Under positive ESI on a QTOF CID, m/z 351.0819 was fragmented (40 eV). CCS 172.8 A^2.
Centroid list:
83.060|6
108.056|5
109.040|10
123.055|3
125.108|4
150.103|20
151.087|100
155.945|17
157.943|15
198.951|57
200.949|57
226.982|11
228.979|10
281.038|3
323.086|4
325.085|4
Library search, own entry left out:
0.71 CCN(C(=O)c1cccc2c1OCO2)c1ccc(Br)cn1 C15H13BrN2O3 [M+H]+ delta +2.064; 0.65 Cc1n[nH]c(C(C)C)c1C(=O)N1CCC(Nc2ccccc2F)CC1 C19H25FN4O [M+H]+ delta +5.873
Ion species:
[M+H]+
Molecular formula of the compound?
C15H19BrN4O
Which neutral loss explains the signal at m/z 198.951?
C9H16N2
Give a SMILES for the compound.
CCN(C(=O)c1cc(C(C)C)nn1C)c1ccc(Br)cn1
